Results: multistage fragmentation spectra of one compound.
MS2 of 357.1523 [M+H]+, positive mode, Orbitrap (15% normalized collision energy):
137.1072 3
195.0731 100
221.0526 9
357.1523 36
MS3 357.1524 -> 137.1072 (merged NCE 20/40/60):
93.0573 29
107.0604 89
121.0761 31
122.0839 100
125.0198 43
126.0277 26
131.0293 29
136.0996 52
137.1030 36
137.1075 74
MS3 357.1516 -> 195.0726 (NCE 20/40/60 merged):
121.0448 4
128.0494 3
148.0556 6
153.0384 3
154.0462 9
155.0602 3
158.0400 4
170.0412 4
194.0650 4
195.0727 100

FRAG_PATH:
C19H19F2N4O+ -(C11H6F2N2O)-> C8H13N2+
C19H19F2N4O+ -(C9H10N2O)-> C10H9F2N2+
{"formula": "C19H18F2N4O", "smiles": "Cc1cc(NC(=O)Nc2ccc(N(C)C)cc2)c2cc(F)cc(F)c2n1"}
